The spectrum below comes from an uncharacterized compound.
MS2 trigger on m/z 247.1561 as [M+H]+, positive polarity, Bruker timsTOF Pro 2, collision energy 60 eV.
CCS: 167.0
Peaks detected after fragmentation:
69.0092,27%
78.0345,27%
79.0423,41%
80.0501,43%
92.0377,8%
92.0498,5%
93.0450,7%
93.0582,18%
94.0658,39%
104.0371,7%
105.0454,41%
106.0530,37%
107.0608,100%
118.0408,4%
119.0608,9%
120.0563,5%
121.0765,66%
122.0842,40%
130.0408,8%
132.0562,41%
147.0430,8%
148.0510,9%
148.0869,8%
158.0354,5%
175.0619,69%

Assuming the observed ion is [M+H]+, M is 247.1561 - 1.0073 = 246.1488 Da.
We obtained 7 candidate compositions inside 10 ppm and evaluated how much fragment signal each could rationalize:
C10H19FN4O2 -1.5 ppm, 31%
C13H18N4O +3.1 ppm, 99%
C11H23N2O2P -3.6 ppm, 31%
C13H26S2 +5.0 ppm, 10%
C13H18N4O accounts for the largest share of fragment intensity and is selected (+3.1 ppm, RDBE 7).
Candidate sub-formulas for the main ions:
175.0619 C8H7N4O+, loss of C5H12
121.0765 C7H9N2+, loss of C6H10N2O
107.0608 C6H7N2+, loss of C7H12N2O
80.0501 C5H6N+, loss of C8H13N3O
79.0423 C5H5N+, loss of C8H14N3O
Spectrum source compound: CN(C)c1cncc(-c2nc(C(C)(C)C)no2)c1, C13H18N4O.
